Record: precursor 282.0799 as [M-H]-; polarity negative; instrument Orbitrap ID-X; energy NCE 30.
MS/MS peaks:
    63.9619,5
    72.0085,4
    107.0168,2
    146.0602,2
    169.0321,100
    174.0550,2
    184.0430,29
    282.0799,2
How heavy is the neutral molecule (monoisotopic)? 283.0878
Candidate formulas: C14H10FN5O (+0.8 ppm), C11H19F2NOS2 (-1.5 ppm), C13H17NO4S (-2.3 ppm), C17H9N5 (+4.9 ppm), C12H15FN3O2P (-5.0 ppm); 12 CHNOPSFCl formulas within 5 ppm
Anyone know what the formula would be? C13H17NO4S
Peak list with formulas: 184.0430 C8H10NO2S-; 169.0321 C8H9O2S-; 72.0085 C2H2NO2-; 63.9619 O2S-
Product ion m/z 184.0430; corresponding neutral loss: C5H6O2
Functional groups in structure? carboxylic acid; sulfonamide; benzene ring
Canonical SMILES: C=CCC(NS(=O)(=O)c1ccccc1CC)C(=O)O
